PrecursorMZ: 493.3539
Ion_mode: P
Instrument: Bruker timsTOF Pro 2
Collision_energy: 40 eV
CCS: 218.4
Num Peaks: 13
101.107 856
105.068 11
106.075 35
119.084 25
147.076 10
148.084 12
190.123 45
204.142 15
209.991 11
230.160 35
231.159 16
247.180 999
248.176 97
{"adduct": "[2M+H]+", "formula": "C15H22N2O", "groups": "amide, secondary amine, benzene ring, piperazine", "smiles": "C1CN(C(=O)CCc2cccc(C)c2)CC(C)N1"}
